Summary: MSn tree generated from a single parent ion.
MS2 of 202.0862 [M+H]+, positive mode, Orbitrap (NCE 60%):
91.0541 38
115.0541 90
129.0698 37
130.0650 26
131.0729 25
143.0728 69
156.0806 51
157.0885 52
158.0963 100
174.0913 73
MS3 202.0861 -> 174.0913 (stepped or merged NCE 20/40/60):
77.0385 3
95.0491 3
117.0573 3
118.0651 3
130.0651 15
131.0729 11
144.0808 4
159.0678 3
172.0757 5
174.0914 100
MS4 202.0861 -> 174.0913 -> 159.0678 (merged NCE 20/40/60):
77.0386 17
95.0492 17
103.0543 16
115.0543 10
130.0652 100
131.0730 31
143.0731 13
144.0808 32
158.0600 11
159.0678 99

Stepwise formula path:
C12H12NO2+ -(CO)-> C11H12NO+ -(CH3)-> C10H9NO+
- Chemical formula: C12H11NO2
- Proposed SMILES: Cc1nc2ccccc2c(C(=O)O)c1C
